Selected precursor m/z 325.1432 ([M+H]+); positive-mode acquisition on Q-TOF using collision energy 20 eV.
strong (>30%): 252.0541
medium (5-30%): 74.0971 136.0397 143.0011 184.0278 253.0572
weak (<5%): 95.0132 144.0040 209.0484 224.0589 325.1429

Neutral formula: C15H21ClN4O2. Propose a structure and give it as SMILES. CCN(CC)C(CNC(=O)c1c(Cl)cnn1C)c1ccco1. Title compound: 4-chloro-N-[2-(diethylamino)-2-(furan-2-yl)ethyl]-1-methyl-1H-pyrazole-5-carboxamide.
